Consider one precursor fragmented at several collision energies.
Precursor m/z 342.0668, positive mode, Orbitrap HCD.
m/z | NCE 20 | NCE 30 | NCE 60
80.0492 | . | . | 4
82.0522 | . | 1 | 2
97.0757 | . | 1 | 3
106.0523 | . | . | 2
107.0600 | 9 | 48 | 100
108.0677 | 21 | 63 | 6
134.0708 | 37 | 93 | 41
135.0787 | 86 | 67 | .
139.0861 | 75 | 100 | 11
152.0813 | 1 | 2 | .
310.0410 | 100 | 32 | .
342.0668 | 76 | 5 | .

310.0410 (C13H13ClN3O2S+) rules the low-energy spectrum, and 107.0600 (C6H7N2+) rules the high-energy one.
1. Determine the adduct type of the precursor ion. [M+H]+
2. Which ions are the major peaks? 310.0410 C13H13ClN3O2S+, 139.0861 C7H11N2O+, 135.0787 C7H9N3+, 134.0708 C7H8N3+, 108.0677 C6H8N2+, 107.0600 C6H7N2+
3. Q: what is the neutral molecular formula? C14H16ClN3O3S
4. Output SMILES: COC1(c2nccn2C)CN(S(=O)(=O)c2cccc(Cl)c2)C1
